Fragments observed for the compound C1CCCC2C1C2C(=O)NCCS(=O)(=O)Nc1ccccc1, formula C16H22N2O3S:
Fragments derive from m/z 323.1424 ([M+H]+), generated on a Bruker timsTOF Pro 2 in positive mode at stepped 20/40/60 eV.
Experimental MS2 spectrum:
over 30% at m/z 95.0862 123.0813 230.0850.
5 to 30% at m/z 67.0547 79.0547 81.0340 166.1233 232.0823.
Ion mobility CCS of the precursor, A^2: 178.6
